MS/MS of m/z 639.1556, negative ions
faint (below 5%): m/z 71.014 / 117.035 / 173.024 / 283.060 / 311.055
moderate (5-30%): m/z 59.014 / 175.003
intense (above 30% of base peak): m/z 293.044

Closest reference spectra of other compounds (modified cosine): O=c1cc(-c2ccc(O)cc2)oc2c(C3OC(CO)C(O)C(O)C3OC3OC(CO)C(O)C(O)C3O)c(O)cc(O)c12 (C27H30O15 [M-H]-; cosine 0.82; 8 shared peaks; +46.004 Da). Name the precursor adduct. [M+HCOO]-. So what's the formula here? C27H30O15. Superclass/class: Flavonoid glycosides. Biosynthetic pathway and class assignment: Shikimates and Phenylpropanoids > Flavonoids. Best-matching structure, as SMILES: O=c1cc(-c2ccc(O)cc2)oc2c(C3OC(CO)C(O)C(O)C3O)c(O)c(C3OC(CO)C(O)C(O)C3O)c(O)c12. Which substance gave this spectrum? Vicenin 2. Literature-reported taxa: Passiflora incarnata, Citrus reticulata, Citrus deliciosa, Vicia faba and 81 more. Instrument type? Orbitrap ID-X. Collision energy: NCE 60.
